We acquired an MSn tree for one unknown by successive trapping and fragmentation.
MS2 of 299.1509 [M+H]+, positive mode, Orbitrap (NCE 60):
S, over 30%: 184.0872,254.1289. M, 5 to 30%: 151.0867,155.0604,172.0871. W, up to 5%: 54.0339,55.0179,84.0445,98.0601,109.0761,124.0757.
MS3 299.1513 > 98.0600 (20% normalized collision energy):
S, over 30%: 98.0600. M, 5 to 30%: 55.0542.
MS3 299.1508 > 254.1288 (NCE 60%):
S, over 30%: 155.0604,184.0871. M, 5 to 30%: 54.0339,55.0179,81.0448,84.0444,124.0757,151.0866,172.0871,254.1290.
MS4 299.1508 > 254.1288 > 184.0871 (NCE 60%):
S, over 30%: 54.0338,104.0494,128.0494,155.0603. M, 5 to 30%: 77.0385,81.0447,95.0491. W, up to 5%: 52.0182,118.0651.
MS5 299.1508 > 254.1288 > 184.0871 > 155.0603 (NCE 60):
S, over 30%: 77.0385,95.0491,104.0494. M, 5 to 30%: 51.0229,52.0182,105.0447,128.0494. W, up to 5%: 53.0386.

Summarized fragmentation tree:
C16H19N4O2+ -(C11H11N3O)-> C5H8NO+
C16H19N4O2+ -(CH3NO)-> C15H16N3O+ -(C4H6O)-> C11H10N3+ -(CH3N)-> C10H7N2+
formula	C16H18N4O2
smiles	NC(=O)C1(O)CCN(c2ccnc(-c3ccccc3)n2)CC1
